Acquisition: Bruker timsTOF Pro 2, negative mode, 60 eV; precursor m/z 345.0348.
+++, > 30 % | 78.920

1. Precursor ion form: [M-H]-
2. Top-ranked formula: C15H15BrN4O
3. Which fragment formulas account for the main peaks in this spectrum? 78.920 Br-
4. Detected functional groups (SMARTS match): amide, pyridine, pyrimidine, aryl bromide
5. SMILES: CCc1ncc(NC(=O)c2cc(Br)cnc2C2CC2)cn1
